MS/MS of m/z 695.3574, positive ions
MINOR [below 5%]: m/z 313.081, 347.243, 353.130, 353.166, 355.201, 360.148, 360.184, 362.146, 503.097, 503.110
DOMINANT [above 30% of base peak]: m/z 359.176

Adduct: [2M+Na]+
Formula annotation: C18H25FN2O3
Instrument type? Bruker timsTOF Pro 2
Which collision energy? 20 eV
Collision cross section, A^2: 246.8
